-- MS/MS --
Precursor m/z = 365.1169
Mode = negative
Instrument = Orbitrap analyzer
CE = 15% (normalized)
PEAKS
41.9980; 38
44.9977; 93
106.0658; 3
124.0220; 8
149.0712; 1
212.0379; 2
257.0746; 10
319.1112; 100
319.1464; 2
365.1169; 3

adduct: [M+HCOO]-
formula: C16H20N2O3S
smiles: Cc1ccccc1NC(=O)NCC(OCCO)c1cccs1
